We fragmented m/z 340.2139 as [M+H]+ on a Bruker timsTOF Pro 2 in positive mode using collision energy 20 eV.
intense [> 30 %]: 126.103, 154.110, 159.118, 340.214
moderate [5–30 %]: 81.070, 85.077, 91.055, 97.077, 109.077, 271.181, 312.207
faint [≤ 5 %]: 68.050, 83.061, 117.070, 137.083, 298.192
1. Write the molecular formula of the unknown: C19H25N5O
2. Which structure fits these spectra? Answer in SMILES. c1cn(C2CN(C(=O)C3CCC(c4ccccc4)CC3)CC2N)nn1
3. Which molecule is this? (3R,4S)-1-(4-phenylcyclohexanecarbonyl)-4-(1H-1,2,3-triazol-1-yl)pyrrolidin-3-amine
